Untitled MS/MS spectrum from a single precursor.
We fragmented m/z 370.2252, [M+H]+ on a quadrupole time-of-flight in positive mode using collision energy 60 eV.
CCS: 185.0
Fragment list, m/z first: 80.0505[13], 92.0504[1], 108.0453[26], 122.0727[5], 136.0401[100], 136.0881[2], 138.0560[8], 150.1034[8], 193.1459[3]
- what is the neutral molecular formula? C20H27N5O2
- Structure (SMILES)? CCCOc1nc(C)ccc1C(=O)N1CCCN(c2ccc(C)nn2)CC1
